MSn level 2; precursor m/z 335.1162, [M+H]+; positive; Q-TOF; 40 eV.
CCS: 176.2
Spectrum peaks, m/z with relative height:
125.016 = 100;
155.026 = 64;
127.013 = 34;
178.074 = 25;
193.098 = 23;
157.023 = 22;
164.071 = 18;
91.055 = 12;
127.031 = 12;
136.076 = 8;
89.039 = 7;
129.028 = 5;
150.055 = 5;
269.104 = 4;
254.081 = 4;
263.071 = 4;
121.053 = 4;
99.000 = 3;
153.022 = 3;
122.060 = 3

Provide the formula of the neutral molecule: C17H19ClN2O3
Report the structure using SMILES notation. CNC(=O)c1ccc(OC)c(NCc2cc(Cl)ccc2OC)c1
Compound: 3-{[(5-chloro-2-methoxyphenyl)methyl]amino}-4-methoxy-N-methylbenzamide
